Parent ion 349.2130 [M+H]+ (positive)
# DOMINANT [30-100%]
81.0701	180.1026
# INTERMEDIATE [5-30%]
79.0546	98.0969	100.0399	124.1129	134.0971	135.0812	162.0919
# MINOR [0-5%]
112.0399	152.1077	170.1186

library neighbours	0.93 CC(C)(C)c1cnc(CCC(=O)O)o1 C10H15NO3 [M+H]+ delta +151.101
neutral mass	348.2049
candidate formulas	C19H28N2O4 (+2.3 ppm), C14H29ClN6O2 (+4.8 ppm), C14H26F2N6O2 (-8.1 ppm), C24H28O2 (-9.2 ppm); 30 CHNOPSFCl formulas within 10 ppm
formula	C19H28N2O4
fragments	180.1026 C10H14NO2+; 100.0399 C4H6NO2+; 81.0701 C6H9+
smiles	CC(C)(C)c1cnc(CCC(=O)N2C(C(=O)O)CC3CCCCC32)o1
instrument	Bruker timsTOF Pro 2
collision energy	40 eV
ccs	189.3
